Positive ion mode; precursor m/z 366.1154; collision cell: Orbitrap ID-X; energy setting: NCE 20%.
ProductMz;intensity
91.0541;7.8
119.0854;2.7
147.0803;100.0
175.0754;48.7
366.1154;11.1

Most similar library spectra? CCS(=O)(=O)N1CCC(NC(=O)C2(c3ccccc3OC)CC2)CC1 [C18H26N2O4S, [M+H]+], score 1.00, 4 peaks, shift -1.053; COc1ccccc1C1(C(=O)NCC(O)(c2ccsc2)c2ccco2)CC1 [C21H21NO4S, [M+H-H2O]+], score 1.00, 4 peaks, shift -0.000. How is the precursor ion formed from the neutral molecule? [M+H-H2O]+. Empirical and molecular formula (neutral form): C21H21NO4S. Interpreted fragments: 175.0754 C11H11O2+, 147.0803 C10H11O+, 91.0541 C7H7+. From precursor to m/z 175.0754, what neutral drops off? C10H9NOS. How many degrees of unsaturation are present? 12. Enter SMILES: COc1ccccc1C1(C(=O)NCC(O)(c2ccoc2)c2cccs2)CC1.
